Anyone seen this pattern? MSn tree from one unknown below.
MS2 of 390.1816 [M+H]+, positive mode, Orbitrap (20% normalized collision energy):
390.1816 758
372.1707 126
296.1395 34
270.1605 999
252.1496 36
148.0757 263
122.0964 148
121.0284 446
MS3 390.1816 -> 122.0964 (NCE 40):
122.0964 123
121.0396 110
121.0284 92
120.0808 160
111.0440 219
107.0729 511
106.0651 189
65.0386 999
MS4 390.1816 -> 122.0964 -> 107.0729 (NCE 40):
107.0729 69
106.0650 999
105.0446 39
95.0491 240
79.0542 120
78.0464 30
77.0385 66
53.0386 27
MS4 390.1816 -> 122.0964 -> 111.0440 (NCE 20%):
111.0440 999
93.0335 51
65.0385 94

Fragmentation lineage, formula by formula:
C23H24N3O3+ -(C15H12N2O3)-> C8H12N+ -(CH3)-> C7H9N+
FORMULA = C23H23N3O3
SMILES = Cc1ccc(NC(=O)c2cccc(N(C)C)c2)cc1NC(=O)c1ccc(O)cc1
